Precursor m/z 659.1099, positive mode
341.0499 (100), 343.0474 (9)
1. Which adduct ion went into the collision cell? [2M+Na]+
2. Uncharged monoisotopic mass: 318.0598
3. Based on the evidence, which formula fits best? C11H12F2N4O3S
4. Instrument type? Bruker timsTOF Pro 2
5. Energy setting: 20 eV
6. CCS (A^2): 236.2
